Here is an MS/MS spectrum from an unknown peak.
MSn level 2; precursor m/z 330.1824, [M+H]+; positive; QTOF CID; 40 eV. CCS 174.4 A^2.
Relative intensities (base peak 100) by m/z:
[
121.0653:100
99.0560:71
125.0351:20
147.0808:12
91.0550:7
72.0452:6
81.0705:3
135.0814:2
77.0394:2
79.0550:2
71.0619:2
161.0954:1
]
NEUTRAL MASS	329.1739
FORMULA	C18H23N3O3
RDBE	9
GROUPS	methoxy; urea; benzene ring
SMILES	COc1ccc(C2CCCCCN2C(=O)Nc2cc(C)on2)cc1
